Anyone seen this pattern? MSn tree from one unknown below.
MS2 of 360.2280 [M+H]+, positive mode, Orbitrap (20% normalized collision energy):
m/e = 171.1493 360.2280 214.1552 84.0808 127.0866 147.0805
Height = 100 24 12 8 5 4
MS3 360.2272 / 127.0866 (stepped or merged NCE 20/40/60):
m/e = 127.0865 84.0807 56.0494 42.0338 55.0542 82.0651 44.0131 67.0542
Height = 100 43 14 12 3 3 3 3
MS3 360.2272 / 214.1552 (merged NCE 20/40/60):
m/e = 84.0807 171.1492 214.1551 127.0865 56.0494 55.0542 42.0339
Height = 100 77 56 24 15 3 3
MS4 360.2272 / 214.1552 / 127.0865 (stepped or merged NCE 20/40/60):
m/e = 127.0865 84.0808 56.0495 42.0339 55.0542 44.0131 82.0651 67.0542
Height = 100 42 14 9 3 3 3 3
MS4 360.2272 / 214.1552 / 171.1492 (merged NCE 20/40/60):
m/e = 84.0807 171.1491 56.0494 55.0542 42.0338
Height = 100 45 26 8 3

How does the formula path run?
C20H30N3O3+, minus C14H19NO2 gives C6H11N2O+
C20H30N3O3+, minus C10H10O gives C10H20N3O2+, minus C4H9NO gives C6H11N2O+
C20H30N3O3+, minus C10H10O gives C10H20N3O2+, minus CHNO gives C9H19N2O+
Q: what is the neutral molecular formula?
C20H29N3O3
What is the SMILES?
c1(OC)cccc2c1CCC2NC(=O)N1CCCC1CN1CCOCC1
